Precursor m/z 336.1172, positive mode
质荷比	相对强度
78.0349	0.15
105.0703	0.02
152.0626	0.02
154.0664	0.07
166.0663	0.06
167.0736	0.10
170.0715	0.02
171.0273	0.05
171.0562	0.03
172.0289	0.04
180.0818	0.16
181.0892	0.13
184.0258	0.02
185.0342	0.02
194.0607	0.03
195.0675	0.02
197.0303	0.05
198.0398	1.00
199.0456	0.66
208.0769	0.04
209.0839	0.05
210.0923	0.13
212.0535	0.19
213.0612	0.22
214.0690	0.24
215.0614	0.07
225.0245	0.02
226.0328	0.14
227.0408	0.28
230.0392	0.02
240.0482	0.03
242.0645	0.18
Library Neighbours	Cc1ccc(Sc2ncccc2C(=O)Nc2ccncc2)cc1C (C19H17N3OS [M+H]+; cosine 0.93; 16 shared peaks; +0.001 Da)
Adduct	[M+H]+
Formula	C19H17N3OS
Smiles	Cc1ccc(Sc2ncccc2C(=O)Nc2ccccn2)cc1C
Instrument	Bruker timsTOF Pro 2
Collision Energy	60 eV
Ccs	181.2
